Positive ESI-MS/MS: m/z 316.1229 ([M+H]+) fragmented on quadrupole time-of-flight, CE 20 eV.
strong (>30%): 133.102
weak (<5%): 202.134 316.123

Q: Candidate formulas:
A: C15H17N5OS (+0.8 ppm), C10H20F2N3O4P (-1.0 ppm), C11H22FNO6S (+1.4 ppm), C10H23FN3O3PS (-8.1 ppm), C12H18ClF4N3 (+9.8 ppm); 42 CHNOPSFCl formulas within 10 ppm
Q: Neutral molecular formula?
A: C15H17N5OS
Q: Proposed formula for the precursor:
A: C15H18N5OS+
Q: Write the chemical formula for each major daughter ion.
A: 133.102 C10H13+
Q: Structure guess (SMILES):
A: Cc1cc(C)c(CSc2nnc(Cn3cncn3)o2)c(C)c1
